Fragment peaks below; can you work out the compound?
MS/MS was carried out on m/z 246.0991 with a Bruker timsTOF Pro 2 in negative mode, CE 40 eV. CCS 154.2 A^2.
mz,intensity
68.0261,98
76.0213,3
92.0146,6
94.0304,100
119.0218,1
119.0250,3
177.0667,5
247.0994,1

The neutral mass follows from [M-H]- as 246.0991 + 1.0073 = 247.1064 Da.
formula_candidates=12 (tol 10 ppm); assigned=C11H13N5O2; error=-2.2 ppm; rdbe=8
Taking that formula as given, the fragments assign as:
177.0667 C9H9N2O2-, loss of C2H3N3
119.0250 C6H3N2O-, loss of C5H9N3O
94.0304 C5H4NO-, loss of C6H8N4O
92.0146 C5H2NO-, loss of C6H10N4O
68.0261 C2H2N3-, loss of C9H10N2O2
This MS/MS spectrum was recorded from O=C(NCCCn1cncn1)c1cccnc1O, which has the formula C11H13N5O2.
